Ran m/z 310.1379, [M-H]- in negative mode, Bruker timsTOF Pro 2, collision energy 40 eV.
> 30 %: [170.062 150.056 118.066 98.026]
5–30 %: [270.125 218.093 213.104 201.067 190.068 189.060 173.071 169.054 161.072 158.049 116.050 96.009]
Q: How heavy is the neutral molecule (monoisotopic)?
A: 311.1445
Q: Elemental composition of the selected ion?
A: C15H18F2N3O2-
Q: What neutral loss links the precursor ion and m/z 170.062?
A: C4H10F2N2O
Q: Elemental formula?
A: C15H19F2N3O2
Q: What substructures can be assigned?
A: amide; lactam; pyridine
Q: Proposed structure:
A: CN1C(=O)CC(C(=O)NCCC(C)(F)F)C1c1cccnc1
